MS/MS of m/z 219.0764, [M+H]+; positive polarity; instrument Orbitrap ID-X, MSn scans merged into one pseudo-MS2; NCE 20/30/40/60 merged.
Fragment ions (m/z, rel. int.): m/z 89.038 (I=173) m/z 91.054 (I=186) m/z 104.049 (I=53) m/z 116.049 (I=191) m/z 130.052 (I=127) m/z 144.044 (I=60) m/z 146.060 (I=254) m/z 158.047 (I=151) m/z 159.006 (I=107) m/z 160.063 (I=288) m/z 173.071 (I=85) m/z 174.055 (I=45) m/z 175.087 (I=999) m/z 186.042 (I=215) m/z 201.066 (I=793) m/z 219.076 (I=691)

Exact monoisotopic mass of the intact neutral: 218.0691. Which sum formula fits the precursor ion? C11H11N2O3+. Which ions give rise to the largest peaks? 201.066 C11H9N2O2+; 175.087 C10H11N2O+; 160.063 C9H8N2O+. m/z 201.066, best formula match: C11H9N2O2+. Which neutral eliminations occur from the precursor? H2O (water) to 201.066, CO2 (carbon dioxide) to 175.087. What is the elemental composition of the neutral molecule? C11H10N2O3. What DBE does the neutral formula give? 8. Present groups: carboxylic acid, benzene ring. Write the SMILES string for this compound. Cn1nc(CC(=O)O)c2ccccc2c1=O.
